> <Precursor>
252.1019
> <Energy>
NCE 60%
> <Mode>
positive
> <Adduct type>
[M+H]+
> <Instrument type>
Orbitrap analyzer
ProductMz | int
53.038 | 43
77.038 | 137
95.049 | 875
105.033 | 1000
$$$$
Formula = C16H13NO2
Smiles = COc1ccc2[nH]c(C(=O)c3ccccc3)cc2c1
